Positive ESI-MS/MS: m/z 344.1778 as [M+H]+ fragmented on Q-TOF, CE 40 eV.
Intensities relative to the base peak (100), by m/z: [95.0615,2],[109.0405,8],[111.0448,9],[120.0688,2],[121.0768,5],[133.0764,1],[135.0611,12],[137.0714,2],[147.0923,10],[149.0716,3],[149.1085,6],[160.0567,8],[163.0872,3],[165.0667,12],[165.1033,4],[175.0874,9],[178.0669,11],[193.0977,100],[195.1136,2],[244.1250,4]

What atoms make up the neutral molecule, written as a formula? C19H22FN3O2
Please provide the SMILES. c1ccc(F)c2c1CN(C(=O)C1CCCOC1c1nccn1C)CC2
